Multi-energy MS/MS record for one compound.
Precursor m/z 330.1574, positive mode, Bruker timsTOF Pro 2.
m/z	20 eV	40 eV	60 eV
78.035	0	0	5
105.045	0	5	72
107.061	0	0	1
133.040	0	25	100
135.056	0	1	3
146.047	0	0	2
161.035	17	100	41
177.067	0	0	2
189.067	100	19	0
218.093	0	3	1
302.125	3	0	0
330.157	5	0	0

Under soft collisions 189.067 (C10H9N2O2+) leads; under hard collisions 133.040 (C7H5N2O+) leads.
{"adduct": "[M+H]+", "fragments": "189.067 C10H9N2O2+; 161.035 C8H5N2O2+; 133.040 C7H5N2O+; 105.045 C6H5N2+", "formula": "C16H19N5O3", "smiles": "CCOc1nc2cc(C(=O)NC(C)(C)c3noc(C)n3)ccc2[nH]1"}
